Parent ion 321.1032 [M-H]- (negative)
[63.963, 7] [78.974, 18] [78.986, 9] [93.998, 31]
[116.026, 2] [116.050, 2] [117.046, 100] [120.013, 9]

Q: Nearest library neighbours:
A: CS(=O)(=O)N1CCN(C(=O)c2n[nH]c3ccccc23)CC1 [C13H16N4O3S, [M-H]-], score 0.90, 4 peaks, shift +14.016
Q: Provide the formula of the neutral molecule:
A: C14H18N4O3S
Q: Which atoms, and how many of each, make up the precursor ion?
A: C14H17N4O3S-
Q: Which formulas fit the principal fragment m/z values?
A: 120.013 C3H6NO2S-; 117.046 C7H5N2-; 93.998 CH4NO2S-; 78.986 CH3O2S-; 78.974 HNO2S-; 63.963 O2S-
Q: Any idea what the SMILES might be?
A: CS(=O)(=O)N1CCCN(C(=O)c2n[nH]c3ccccc23)CC1
Q: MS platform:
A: Bruker timsTOF Pro 2
Q: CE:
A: 60 eV
Q: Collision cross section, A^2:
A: 170.9
